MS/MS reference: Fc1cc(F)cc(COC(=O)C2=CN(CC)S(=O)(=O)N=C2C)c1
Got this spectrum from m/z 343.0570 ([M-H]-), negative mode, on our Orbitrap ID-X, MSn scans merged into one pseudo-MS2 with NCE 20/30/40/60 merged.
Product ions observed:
77.9650  0.77; 93.0146  0.41; 113.0208  0.56; 119.0303  0.24; 139.0364  0.45; 192.0630  0.43; 236.0526  0.88; 343.0563  1.00
